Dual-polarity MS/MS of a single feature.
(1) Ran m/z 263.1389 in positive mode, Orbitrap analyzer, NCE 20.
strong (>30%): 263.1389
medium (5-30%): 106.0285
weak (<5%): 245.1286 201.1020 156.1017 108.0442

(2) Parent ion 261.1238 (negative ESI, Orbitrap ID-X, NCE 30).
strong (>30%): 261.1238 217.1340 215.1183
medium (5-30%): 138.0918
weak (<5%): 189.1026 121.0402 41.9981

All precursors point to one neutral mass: 262.1316 from 263.1389 as [M+H]+, 262.1311 from 261.1238 as [M-H]-.
Formula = C14H18N2O3
Fragments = from the [M-H]- precursor, 217.1340 C13H17N2O-, 215.1183 C13H15N2O-, 189.1026 C11H13N2O-, 138.0918 C8H12NO-, 121.0402 C6H5N2O-
Smiles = O=C(O)CCC1CCCN(C(=O)c2cccnc2)C1
